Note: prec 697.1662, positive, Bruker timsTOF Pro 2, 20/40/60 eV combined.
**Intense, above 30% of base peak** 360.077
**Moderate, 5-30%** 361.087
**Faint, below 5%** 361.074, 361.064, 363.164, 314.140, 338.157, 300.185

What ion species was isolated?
[2M+Na]+
What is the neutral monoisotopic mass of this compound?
337.0874
From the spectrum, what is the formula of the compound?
C15H13F2N3O4
